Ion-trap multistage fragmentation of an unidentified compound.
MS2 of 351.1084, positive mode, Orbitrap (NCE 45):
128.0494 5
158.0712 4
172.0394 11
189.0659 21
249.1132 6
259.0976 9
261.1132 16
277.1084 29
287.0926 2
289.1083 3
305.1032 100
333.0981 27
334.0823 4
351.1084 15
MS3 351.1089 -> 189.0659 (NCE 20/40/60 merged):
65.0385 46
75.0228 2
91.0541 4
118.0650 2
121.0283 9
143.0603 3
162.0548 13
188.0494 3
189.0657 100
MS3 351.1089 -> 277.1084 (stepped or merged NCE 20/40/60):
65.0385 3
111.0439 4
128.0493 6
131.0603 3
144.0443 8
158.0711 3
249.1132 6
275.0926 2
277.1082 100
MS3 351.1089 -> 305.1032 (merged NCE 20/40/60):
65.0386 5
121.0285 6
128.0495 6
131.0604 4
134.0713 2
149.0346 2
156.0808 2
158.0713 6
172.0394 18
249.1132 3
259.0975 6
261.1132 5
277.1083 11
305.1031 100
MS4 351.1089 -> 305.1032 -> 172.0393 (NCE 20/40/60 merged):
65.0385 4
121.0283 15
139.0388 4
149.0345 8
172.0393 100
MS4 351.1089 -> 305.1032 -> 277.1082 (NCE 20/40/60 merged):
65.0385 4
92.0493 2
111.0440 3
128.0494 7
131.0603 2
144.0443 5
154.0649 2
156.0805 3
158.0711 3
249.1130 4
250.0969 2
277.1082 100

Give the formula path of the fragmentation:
C18H15N4O4+ -(C2H2O3)-> C16H13N4O+
C18H15N4O4+ -(CH2O2)-> C17H13N4O2+ -(CO)-> C16H13N4O+
adduct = [M+H]+
formula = C18H14N4O4
smiles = O=C(O)c1cccc(Nc2ccnc(Nc3cccc(C(=O)O)c3)n2)c1
